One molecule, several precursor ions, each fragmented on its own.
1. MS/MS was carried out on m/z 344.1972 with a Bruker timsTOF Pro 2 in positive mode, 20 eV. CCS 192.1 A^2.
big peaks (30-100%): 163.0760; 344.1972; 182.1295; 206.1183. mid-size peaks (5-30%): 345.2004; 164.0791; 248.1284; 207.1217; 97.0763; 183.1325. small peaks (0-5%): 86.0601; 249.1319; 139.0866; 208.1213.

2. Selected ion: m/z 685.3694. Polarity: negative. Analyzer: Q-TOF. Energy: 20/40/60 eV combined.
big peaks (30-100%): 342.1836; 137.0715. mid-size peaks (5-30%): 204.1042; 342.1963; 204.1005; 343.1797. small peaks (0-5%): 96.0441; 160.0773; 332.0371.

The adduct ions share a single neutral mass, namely 343.1899 from 344.1972 as [M+H]+; 343.1883 from 685.3694 as [2M-H]-.
1. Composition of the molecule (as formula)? C19H25N3O3
2. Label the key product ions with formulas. from the [2M-H]- precursor, 342.1836 C19H24N3O3-, 204.1042 C12H14NO2-, 160.0773 C10H10NO-, 137.0715 C7H9N2O-, 96.0441 C5H6NO-
3. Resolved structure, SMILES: Cc1n[nH]c(C)c1C1COCCN1C(=O)c1ccc(C(C)C)cc1O
